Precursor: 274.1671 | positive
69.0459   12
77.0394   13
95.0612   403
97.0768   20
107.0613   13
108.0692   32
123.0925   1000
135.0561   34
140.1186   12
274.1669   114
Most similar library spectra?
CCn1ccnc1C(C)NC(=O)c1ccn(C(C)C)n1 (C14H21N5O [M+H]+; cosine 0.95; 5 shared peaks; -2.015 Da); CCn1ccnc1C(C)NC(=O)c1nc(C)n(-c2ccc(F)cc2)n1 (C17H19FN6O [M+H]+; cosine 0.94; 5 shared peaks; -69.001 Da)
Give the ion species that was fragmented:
[M+H-NH3]+
Which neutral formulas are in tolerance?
C14H22N6O (+3.0 ppm), C13H27ClN4O (-3.3 ppm), C9H22F4N6 (+7.5 ppm); 13 CHNOPSFCl formulas within 10 ppm
Determine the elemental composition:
C14H22N6O
Which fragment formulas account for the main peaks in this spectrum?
135.0561 C7H7N2O+; 123.0925 C7H11N2+; 95.0612 C5H7N2+
Determine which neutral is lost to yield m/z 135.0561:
C7H13N3
Structure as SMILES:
CC(NC(=O)c1cc(C(C)(C)N)n[nH]1)c1nccn1CC
Instrument:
Bruker timsTOF Pro 2
CE:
stepped 20/40/60 eV
